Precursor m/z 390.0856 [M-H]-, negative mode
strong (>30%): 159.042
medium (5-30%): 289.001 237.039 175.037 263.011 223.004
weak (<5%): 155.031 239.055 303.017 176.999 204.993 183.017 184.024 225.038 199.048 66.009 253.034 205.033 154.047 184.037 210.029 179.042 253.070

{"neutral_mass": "391.0926", "candidate_formulas": "C14H16F3N5O3S (+0.7 ppm), C16H20ClF2N3O2S (-1.0 ppm), C11H21Cl2F2N7S (+1.2 ppm); 161 CHNOPSFCl formulas within 10 ppm", "formula": "C14H16F3N5O3S", "fragments": "303.017 C10H6F3N4O2S-, 289.001 C9H4F3N4O2S-, 223.004 C8H6F3O2S-, 176.999 C7H4F3S-, 159.042 C8H6F3-", "groups": "amide, sulfonamide, benzene ring, trifluoromethyl", "smiles": "N(c1ncn(CC(=O)N(C)C)n1)S(=O)(=O)c1ccc(C(F)(F)F)cc1C", "instrument": "Bruker timsTOF Pro 2", "collision_energy": "60 eV", "ccs": "181.4"}
